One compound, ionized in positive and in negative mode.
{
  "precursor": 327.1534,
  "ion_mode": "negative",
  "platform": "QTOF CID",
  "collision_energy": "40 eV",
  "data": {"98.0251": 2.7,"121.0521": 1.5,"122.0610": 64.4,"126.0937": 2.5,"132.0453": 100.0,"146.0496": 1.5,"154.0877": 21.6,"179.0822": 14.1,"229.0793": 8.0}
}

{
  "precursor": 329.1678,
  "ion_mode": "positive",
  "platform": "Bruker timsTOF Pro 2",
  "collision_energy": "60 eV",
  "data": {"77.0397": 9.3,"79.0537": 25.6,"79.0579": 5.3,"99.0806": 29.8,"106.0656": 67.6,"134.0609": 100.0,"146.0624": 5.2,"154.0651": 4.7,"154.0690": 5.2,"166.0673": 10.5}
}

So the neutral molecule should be 328.1607 from 327.1534 as [M-H]-, 328.1605 from 329.1678 as [M+H]+.
What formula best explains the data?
C16H22F2N2O3
Assign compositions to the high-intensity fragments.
from the [M-H]- precursor, 229.0793 C10H11F2N2O2-; 179.0822 C9H11N2O2-; 154.0877 C8H12NO2-; 132.0453 C8H6NO-; 122.0610 C7H8NO-
Resolved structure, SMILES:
Cc1cccc(OC(F)F)c1NC(=O)CNC(=O)CC(C)(C)C
